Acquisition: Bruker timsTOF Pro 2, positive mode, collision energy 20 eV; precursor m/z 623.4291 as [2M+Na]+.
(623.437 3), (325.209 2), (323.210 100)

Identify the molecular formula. C19H28N2O. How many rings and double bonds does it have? 7.
